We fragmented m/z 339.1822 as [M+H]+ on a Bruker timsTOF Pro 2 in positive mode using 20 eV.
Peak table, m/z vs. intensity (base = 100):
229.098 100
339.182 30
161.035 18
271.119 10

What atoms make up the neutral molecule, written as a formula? C19H22N4O2. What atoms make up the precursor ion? C19H23N4O2+. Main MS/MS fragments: 271.119 C14H15N4O2+; 229.098 C13H13N2O2+; 161.035 C8H5N2O2+. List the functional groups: amide, nitrile, benzene ring, imidazole. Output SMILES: N#CCCN(C(=O)c1ccc2c(c1)[nH]c(=O)n2C1CCCC1)C1CC1.
